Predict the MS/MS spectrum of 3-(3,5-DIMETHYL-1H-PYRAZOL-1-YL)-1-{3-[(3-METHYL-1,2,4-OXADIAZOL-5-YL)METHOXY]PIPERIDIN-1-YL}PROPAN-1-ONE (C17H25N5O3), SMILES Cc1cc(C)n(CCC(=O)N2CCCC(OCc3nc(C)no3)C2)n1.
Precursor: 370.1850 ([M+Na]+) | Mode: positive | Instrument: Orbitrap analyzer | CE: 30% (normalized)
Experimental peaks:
[57.0696,6] C4H9+|[81.0330,8] C5H5O+|[274.1159,100] C12H17N3NaO3+|[370.1847,23] C17H25N5NaO3+
